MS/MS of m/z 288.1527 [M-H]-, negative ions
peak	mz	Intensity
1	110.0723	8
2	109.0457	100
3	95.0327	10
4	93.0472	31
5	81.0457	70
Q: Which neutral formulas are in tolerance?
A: C13H21F2N3O2 (-0.7 ppm), C16H20FN3O (+3.2 ppm), C11H20F5N3 (+7.7 ppm); 13 CHNOPSFCl formulas within 10 ppm
Q: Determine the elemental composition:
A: C16H20FN3O
Q: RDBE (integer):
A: 8
Q: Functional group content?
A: amide, benzene ring, imidazole, aryl fluoride
Q: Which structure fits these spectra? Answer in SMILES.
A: Cc1c[nH]c(CNC(=O)CC(C)Cc2cccc(F)c2)n1
Q: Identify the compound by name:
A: 4-(3-fluorophenyl)-3-methyl-N-[(4-methyl-1H-imidazol-2-yl)methyl]butanamide
Q: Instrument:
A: Bruker timsTOF Pro 2
Q: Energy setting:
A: 60 eV
Q: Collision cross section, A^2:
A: 172.4
